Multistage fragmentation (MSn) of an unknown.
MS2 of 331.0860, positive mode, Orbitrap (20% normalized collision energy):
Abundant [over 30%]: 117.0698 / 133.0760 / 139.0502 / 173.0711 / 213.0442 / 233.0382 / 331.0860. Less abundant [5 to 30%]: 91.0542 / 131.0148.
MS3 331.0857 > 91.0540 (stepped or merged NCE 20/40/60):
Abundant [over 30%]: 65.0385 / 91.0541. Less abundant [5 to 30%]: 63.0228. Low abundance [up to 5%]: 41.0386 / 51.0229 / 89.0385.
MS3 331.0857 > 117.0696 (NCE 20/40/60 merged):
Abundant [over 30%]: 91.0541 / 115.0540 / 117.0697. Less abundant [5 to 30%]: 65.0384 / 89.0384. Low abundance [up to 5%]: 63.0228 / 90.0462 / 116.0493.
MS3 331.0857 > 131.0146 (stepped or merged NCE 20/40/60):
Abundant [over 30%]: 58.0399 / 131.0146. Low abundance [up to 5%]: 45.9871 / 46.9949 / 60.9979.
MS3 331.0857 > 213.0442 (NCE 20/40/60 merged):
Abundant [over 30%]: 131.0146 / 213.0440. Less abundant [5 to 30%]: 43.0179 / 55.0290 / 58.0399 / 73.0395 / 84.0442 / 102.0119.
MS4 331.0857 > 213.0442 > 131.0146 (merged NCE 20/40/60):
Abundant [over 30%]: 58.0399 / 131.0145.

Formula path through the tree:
C15H15N4O3S+ -(C8H8N4O3S)-> C7H7+
C15H15N4O3S+ -(C12H10NO2)-> C3H5N3OS+
C15H15N4O3S+ -(C8H6O)-> C7H9N4O2S+ -(C4H4NO)-> C3H5N3OS+
- Selected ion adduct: [M+H]+
- Assigned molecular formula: C15H14N4O3S
- Deduced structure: Cc1cc(NC(=O)CSc2nnc(Cc3ccccc3)o2)no1
